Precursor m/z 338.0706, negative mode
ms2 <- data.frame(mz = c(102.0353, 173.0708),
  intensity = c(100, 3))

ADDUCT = [M-H]-
FORMULA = C18H14ClN3O2
FRAGMENTS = 173.0708 C10H9N2O-; 102.0353 C7H4N-
SMILES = N#Cc1ccc(C(=O)N2CCNC(=O)C2c2ccccc2Cl)cc1
NAME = 4-[2-(2-chlorophenyl)-3-oxopiperazine-1-carbonyl]benzonitrile
INSTRUMENT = Bruker timsTOF Pro 2
COLLISION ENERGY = 40 eV
CCS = 169.5
